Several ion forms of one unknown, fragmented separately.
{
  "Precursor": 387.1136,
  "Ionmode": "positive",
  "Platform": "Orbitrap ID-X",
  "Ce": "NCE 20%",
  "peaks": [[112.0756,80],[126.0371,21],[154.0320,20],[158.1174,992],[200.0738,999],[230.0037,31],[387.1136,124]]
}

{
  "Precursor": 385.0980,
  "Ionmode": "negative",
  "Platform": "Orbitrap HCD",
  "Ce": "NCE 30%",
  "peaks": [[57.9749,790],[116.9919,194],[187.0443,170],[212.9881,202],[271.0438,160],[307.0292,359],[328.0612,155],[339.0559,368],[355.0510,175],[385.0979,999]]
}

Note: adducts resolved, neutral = 386.1063 from 387.1136 as [M+H]+, 386.1053 from 385.0980 as [M-H]-.
formula	C17H23ClN2O4S
fragments	from the [M-H]- precursor, 355.0510 C15H16ClN2O4S-; 339.0559 C15H16ClN2O3S-; 212.9881 C8H6ClN2OS-; 57.9749 CNS-
smiles	CCOC(=O)C1CCN(C(=S)Nc2cc(OC)c(Cl)cc2OC)CC1
